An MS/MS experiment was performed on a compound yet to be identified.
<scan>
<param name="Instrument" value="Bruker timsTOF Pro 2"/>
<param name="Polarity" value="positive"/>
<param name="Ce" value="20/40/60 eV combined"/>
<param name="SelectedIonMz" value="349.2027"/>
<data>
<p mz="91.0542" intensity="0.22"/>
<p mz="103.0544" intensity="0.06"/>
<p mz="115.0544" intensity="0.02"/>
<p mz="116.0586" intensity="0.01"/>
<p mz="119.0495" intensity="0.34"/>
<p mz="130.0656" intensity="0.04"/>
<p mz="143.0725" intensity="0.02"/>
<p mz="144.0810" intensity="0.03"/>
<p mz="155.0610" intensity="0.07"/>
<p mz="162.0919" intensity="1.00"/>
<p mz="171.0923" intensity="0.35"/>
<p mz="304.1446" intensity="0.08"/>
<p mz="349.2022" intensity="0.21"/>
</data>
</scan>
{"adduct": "[M+H]+", "neutral_mass": "348.1950", "precursor_ion": "C21H25N4O+", "fragments": "304.1446 C19H18N3O+; 171.0923 C11H11N2+; 162.0919 C10H12NO+; 155.0610 C10H7N2+; 130.0656 C9H8N+; 119.0495 C8H7O+; 103.0544 C8H7+; 91.0542 C7H7+", "neutral_losses": "C2H7N (dimethylamine or ethylamine) to 304.1446", "diagnostic_ions": "91.0542 = benzyl/tropylium", "formula": "C21H24N4O", "rdbe": "12", "groups": "amide; tertiary amine; benzene ring; pyrazole", "smiles": "CN(C)Cc1ccccc1C(=O)NCc1cccc(-c2cnn(C)c2)c1"}
